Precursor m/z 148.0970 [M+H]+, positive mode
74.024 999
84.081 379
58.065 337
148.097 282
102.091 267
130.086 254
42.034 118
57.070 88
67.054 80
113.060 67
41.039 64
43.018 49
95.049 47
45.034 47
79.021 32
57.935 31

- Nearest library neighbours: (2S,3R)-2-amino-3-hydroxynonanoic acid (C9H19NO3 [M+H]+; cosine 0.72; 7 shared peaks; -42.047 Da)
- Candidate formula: C6H13NO3
- What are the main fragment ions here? 84.081 C5H10N+; 74.024 C2H4NO2+; 58.065 C3H8N+
- Based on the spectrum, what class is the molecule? Amino acids, peptides, and analogues
- How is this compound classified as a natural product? Amino acids and Peptides / Small peptides / Aminoacids
- Molecular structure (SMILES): O=C(O)C(N)C(C)C(C)O
- Assigned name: Hydroxyisoleucine
- Which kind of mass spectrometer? Orbitrap ID-X, MSn scans merged into one pseudo-MS2
- CE: merged NCE 15/20/40/60
